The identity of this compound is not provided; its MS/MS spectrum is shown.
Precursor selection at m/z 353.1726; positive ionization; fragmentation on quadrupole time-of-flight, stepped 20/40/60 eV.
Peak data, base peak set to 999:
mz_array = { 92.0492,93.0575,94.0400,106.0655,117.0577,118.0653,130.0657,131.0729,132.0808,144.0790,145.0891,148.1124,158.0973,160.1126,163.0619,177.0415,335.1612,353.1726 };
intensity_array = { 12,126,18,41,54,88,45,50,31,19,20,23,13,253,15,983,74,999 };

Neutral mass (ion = [M+H]+): 353.1726 - 1.0073 = 352.1653 Da.
Mass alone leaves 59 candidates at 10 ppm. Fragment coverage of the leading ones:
C18H20N6O2 +1.6 ppm, 99%
C15H21FN6O3 -1.7 ppm, 96%
C18H28N2OS2 +2.9 ppm, 98%
Note: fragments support C18H20N6O2 best. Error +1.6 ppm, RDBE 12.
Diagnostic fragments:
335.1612 C18H19N6O+, loss of water (H2O)
177.0415 C7H5N4O2+, loss of C11H16N2
160.1126 C11H14N+, loss of C7H7N5O2
131.0729 C9H9N+, loss of C9H12N5O2
130.0657 C9H8N+, loss of C9H13N5O2
118.0653 C8H8N+, loss of C10H13N5O2
117.0577 C8H7N+, loss of C10H14N5O2
106.0655 C7H8N+, loss of C11H13N5O2
93.0575 C6H7N+, loss of C12H14N5O2
The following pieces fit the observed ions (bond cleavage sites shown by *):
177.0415 *C(=O)c1nn(C)c2c(=O)[nH]cnc12
160.1126 *CCCC(*)CCc1ccccn1
131.0729 *CC(*)CCc1ccccn1
130.0657 *CC(*)CCc1ccccn1
The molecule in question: 1-methyl-3-[(2S)-2-[2-(pyridin-2-yl)ethyl]pyrrolidine-1-carbonyl]-1H,6H,7H-pyrazolo[4,3-d]pyrimidin-7-one (C18H20N6O2), SMILES Cn1nc(C(=O)N2CCCC2CCc2ccccn2)c2nc[nH]c(=O)c21.
